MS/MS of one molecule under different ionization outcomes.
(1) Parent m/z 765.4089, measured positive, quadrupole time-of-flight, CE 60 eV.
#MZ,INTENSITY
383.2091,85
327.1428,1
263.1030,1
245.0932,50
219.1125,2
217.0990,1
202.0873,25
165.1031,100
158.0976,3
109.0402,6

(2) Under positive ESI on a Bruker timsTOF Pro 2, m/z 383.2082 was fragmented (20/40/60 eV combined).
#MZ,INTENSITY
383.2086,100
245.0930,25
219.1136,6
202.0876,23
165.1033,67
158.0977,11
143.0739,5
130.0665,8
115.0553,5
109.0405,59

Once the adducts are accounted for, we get 382.2008 from 765.4089 as [2M+H]+; 382.2009 from 383.2082 as [M+H]+.
1. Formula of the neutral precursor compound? C21H26N4O3
2. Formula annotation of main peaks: from the [M+H]+ precursor, 245.0930 C13H13N2O3+, 202.0876 C12H12NO2+, 165.1033 C9H13N2O+, 158.0977 C11H12N+, 109.0405 C5H5N2O+
3. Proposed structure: Cc1c(C(=O)N2CCc3c(cccc3N3CCOC3=O)C2)cnn1CC(C)C
